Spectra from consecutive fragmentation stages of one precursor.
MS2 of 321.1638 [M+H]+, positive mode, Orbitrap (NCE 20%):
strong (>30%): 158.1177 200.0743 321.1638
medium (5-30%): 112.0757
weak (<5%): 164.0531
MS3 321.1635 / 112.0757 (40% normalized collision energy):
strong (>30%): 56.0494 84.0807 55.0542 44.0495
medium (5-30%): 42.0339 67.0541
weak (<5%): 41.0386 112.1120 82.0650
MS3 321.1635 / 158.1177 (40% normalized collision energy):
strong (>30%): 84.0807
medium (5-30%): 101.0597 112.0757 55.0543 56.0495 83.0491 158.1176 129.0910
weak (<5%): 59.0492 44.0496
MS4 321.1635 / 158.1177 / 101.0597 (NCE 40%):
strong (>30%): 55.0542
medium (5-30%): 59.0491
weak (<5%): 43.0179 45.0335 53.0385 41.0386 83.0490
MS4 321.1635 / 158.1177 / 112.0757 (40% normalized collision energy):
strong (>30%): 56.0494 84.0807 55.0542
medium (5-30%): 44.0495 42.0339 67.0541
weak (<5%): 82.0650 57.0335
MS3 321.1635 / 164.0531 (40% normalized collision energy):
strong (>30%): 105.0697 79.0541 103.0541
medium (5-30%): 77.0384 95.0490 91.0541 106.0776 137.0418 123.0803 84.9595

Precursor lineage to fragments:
C17H25N2O2S+, minus C11H15NOS gives C6H10NO+
C17H25N2O2S+, minus C9H9NS gives C8H16NO2+, minus C3H7N gives C5H9O2+
C17H25N2O2S+, minus C9H9NS gives C8H16NO2+, minus C2H6O gives C6H10NO+
C17H25N2O2S+, minus C8H15NO2 gives C9H10NS+
Question: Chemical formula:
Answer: C17H24N2O2S
Question: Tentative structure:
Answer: CCOC(=O)C1CCCN(C(=S)Nc2cc(C)cc(C)c2)C1
Question: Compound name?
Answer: ethyl 1-[(3,5-dimethylanilino)carbothioyl]-3-piperidinecarboxylate
